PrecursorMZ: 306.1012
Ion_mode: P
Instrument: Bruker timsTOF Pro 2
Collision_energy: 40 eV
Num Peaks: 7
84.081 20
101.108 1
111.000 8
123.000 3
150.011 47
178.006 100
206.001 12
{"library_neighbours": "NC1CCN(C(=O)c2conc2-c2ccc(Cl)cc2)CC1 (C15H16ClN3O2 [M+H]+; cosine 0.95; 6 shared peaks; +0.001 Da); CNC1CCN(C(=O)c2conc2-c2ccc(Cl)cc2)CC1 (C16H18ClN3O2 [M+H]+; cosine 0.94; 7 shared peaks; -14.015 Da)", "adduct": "[M+H]+", "formula": "C15H16ClN3O2", "precursor_ion": "C15H17ClN3O2+", "diagnostic_ions": "84.081 = tetrahydropyridinium (piperidine type)", "smiles": "NC1CCCN(C(=O)c2conc2-c2ccc(Cl)cc2)C1"}
